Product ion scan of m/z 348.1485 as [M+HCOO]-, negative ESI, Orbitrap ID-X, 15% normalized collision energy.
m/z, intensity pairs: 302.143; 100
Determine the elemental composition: C14H25NO4S. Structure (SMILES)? O=C(O)CCC1CCCN(S(=O)(=O)CCC2CCC2)C1.
